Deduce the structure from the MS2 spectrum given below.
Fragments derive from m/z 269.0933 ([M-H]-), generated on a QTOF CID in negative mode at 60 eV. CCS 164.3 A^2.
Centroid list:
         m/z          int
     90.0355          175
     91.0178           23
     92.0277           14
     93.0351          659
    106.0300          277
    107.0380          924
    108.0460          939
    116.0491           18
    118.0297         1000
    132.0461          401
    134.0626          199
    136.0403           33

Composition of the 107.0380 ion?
C6H5NO-
Mass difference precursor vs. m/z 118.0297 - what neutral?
C8H9NO2
Formula:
C15H14N2O3
Structure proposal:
Cc1cc(=O)[nH]cc1C(=O)N1CCOc2ccccc21
